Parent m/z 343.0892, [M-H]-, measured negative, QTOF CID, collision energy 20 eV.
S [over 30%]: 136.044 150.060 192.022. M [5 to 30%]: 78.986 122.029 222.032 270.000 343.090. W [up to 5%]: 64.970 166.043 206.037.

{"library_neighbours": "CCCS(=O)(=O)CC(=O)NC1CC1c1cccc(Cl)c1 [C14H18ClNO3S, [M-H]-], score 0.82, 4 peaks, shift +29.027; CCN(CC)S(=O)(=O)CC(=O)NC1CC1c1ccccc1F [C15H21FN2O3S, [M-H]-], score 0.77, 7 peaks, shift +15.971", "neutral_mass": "344.0961", "candidate_formulas": "C15H21ClN2O3S (+1.0 ppm), C18H17ClF4 (+2.9 ppm), C15H15F3N2O4 (-5.6 ppm), C11H21ClN2O8 (-6.3 ppm), C10H17N8O2PS (+9.3 ppm); 93 CHNOPSFCl formulas within 10 ppm", "formula": "C15H21ClN2O3S", "fragments": "270.000 C11H9ClNO3S-; 192.022 C10H7ClNO-; 150.060 C5H12NO2S-; 136.044 C4H10NO2S-; 122.029 C3H8NO2S-", "smiles": "CCN(CC)S(=O)(=O)CC(=O)NC1CC1c1cccc(Cl)c1", "name": "N-[2-(3-chlorophenyl)cyclopropyl]-2-(diethylsulfamoyl)acetamide"}
